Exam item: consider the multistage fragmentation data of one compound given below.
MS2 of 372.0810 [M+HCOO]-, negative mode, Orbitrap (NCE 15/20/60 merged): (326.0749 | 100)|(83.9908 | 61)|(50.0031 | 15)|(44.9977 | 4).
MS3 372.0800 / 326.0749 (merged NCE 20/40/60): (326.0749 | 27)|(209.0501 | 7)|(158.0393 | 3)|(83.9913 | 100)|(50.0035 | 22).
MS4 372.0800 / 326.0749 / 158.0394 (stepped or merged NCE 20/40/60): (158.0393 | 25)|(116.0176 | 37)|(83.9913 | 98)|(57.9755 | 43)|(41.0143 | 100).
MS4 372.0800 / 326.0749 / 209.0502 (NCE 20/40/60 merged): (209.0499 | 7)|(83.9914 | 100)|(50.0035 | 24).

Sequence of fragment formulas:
C13H18N5O4S2-, minus CH2O2 gives C12H16N5O2S2-, minus C7H8N2OS gives C5H8N3OS-
C13H18N5O4S2-, minus CH2O2 gives C12H16N5O2S2-, minus C4H7NOS gives C8H9N4OS-
Which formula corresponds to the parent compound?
C12H17N5O2S2
What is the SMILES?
N(c1nc(CCOC)ns1)C(C)CNC(=O)c1ccsn1
